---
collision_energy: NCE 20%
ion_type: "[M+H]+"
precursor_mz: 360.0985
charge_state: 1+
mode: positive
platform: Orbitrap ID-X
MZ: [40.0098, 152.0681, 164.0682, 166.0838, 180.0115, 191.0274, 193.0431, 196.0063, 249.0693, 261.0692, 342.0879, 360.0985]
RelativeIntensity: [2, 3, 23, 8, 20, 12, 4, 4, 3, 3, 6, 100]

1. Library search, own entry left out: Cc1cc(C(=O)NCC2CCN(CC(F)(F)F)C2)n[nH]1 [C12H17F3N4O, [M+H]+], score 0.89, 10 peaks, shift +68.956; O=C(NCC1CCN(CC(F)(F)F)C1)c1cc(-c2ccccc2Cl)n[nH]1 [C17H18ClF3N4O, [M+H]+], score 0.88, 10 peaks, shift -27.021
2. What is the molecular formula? C15H16F3N3O2S
3. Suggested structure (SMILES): O=C(NCC1CCN(CC(F)(F)F)C1)c1csc(-c2ccoc2)n1
